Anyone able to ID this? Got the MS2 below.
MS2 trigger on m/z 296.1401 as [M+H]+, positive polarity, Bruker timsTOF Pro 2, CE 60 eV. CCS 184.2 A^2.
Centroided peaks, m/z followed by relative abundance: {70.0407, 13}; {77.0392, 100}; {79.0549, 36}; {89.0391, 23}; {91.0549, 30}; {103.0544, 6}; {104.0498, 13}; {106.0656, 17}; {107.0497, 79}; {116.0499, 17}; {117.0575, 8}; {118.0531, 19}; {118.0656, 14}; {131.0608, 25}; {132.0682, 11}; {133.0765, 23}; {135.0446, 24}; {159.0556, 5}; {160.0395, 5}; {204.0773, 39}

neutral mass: 295.1321
precursor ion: C17H18N3O2+
fragments: 204.0773 C10H10N3O2+; 107.0497 C7H7O+; 91.0549 C7H7+; 79.0549 C6H7+; 77.0392 C6H5+
diagnostic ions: 77.0392 = phenyl
formula: C17H17N3O2
rdbe: 11
groups: ester; benzene ring; alkyne
smiles: C#CCC1(OC(=O)c2ccc(-n3cncn3)c(C)c2)CCC1
